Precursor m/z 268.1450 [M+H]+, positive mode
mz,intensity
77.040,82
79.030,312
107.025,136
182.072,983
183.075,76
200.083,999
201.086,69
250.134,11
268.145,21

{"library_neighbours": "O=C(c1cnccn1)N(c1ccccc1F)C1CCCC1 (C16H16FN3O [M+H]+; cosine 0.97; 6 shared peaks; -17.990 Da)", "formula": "C16H17N3O", "precursor_ion": "C16H18N3O+", "smiles": "O=C(c1cnccn1)N(c1ccccc1)C1CCCC1", "instrument": "Bruker timsTOF Pro 2", "collision_energy": "stepped 20/40/60 eV", "ccs": "158.7"}
